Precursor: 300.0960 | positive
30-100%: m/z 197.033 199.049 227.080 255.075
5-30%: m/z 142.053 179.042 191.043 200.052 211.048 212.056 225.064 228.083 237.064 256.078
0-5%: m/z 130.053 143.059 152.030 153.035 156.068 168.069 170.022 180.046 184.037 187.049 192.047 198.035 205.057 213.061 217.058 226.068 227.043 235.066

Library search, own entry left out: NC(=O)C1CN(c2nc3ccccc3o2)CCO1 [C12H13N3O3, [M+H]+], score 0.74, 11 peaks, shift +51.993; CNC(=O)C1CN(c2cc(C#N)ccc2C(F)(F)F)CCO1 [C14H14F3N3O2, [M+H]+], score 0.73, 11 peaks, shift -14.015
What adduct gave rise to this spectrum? [M+H]+
What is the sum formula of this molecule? C13H12F3N3O2
Major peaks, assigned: 255.075 C12H10F3N2O+, 227.080 C11H10F3N2+, 199.049 C9H6F3N2+
rdbe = 8
Which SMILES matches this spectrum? N#Cc1ccc(N2CCOC(C(N)=O)C2)cc1C(F)(F)F
Instrument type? Bruker timsTOF Pro 2
Collision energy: 40 eV
CCS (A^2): 165.7
